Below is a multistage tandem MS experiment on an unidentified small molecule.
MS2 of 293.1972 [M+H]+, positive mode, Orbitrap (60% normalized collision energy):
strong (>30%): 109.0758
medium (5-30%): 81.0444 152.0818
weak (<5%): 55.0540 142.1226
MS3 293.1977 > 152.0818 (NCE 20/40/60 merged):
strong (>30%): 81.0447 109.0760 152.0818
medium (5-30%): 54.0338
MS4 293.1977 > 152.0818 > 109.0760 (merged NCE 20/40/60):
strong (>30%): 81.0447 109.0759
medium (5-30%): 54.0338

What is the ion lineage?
C15H25N4O2+ -(C8H15NO)-> C7H10N3O+ -(CHNO)-> C6H9N2+
Q: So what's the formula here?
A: C15H24N4O2
Q: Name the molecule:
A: rac-(3aR,6aS)-N-[(1-ethyl-1H-imidazol-2-yl)methyl]-3,3-dimethyl-hexahydro-1H-furo[3,4-b]pyrrole-1-carboxamide
Q: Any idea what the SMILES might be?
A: CCn1ccnc1CNC(=O)N1CC(C)(C)C2COCC21
